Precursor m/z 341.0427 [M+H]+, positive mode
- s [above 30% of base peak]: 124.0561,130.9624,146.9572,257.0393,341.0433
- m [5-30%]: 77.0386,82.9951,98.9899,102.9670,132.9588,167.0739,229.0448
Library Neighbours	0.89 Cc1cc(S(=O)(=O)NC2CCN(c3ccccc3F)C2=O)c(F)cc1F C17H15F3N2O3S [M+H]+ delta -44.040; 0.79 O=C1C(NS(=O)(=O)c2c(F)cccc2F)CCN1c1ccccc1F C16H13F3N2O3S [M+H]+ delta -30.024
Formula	C14H13FN2O3S2
Fragments	146.9572 C4H3O2S2+; 130.9624 C4H3OS2+; 124.0561 C7H7FN+
Smiles	O=C1C(NS(=O)(=O)c2cccs2)CCN1c1ccccc1F
Instrument	Bruker timsTOF Pro 2
Collision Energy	stepped 20/40/60 eV
Ccs	171.1
